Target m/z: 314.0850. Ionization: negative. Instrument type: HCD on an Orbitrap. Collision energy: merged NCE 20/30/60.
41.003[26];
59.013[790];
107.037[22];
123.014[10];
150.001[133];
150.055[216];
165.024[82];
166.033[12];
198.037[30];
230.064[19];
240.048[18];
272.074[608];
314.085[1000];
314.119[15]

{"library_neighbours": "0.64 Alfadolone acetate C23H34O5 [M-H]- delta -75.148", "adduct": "[M-H]-", "formula": "C17H17NO3S", "fragments": "272.074 C15H14NO2S-, 198.037 C12H8NS-, 165.024 C8H7NOS-, 150.001 C7H4NOS-, 59.013 C2H3O2-", "neutral_losses": "C2H2O (ketene) to 272.074", "diagnostic_ions": "59.013 = acetate or sugar cross-ring ion", "smiles": "CC(=O)Nc1ccc(Sc2ccccc2COC(C)=O)cc1", "name": "2-{[4-(acetylamino)phenyl]sulfanyl}benzyl acetate"}
